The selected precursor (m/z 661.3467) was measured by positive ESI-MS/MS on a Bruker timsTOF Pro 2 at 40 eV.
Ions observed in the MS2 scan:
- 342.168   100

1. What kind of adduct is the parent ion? [2M+Na]+
2. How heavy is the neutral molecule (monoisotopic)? 319.1784
3. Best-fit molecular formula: C18H25NO4
